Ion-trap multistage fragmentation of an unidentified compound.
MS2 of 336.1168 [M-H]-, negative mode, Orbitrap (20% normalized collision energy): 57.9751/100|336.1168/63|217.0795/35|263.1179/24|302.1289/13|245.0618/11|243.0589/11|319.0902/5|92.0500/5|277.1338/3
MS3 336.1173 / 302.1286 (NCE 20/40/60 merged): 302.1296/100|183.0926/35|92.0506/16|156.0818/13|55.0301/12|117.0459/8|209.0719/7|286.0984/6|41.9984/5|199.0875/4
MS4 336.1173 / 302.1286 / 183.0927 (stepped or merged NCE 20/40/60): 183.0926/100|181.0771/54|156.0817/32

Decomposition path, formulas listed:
C19H18N3OS-, minus H2S gives C19H16N3O-, minus C7H5NO gives C12H11N2-
1. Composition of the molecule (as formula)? C19H19N3OS
2. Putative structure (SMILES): CC1=C(C(=O)Nc2ccccc2)C(c2ccccc2)NC(=S)N1C
